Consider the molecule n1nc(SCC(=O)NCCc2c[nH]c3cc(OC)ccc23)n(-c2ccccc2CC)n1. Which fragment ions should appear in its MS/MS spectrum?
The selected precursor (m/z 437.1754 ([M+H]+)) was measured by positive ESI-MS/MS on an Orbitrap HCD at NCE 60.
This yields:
strong (>30%): 160.0753 [C10H10NO+] 174.0910 [C11H12NO+] 192.0474
medium (5-30%): 130.0649 [C9H8N+] 143.0726 [C10H9N+] 146.0597 [C9H8NO+] 147.0675 148.0753 [C9H10NO+] 158.0597 [C10H8NO+] 159.0671 173.0834 [C11H11NO+] 177.0240 200.0703 [C12H10NO2+] 201.1019 [C12H13N2O+] 215.0812 [C12H11N2O2+] 230.1046
weak (<5%): 188.0940 201.0781 202.0859 [C12H12NO2+] 203.0396
